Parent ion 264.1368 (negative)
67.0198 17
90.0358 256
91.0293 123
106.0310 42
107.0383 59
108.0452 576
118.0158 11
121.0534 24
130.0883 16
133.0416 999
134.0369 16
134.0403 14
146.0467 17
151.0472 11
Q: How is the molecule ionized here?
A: [M-H]-
Q: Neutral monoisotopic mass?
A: 265.1426
Q: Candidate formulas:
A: C11H16FN7 (-3.9 ppm), C13H19N3O3 (+5.4 ppm), C10H23N3O3S (-7.3 ppm); 12 CHNOPSFCl formulas within 10 ppm
Q: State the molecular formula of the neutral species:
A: C13H19N3O3
Q: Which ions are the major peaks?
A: 133.0416 C7H5N2O-; 108.0452 C6H6NO-; 107.0383 C6H5NO-; 106.0310 C6H4NO-; 90.0358 C6H4N-
Q: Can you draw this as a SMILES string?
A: NC(=O)CN(CCCC)C(=O)c1ccc(C)[nH]c1=O
Q: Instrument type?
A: Bruker timsTOF Pro 2
Q: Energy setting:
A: 60 eV
Q: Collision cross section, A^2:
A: 162.0
